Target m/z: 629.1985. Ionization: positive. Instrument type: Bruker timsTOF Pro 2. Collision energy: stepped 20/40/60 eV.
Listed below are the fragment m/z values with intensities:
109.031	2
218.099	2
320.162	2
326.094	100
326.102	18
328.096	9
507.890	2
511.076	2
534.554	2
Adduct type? [2M+Na]+. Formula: C15H17N3O2S. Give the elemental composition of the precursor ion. C30H34N6NaO4S2+. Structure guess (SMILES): O=C(N)c1ccc(C(=O)NC(C)c2nc(CC)cs2)cc1.
